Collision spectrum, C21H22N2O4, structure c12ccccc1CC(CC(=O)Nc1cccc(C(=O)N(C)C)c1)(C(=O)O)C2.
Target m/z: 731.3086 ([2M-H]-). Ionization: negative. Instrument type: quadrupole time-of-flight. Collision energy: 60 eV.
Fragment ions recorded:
msms:
  365.151: 0.860  # C21H21N2O4-
  347.140: 0.527  # C21H19N2O3-
  321.161: 0.808  # C20H21N2O2-
  319.145: 0.127  # C20H19N2O2-
  305.129: 0.063  # C19H17N2O2-
  201.056: 0.681  # C12H9O3-
  183.045: 0.396  # C12H7O2-
  163.088: 1.000  # C9H11N2O-
  157.066: 0.362  # C11H9O-
CCS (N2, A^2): 267.4
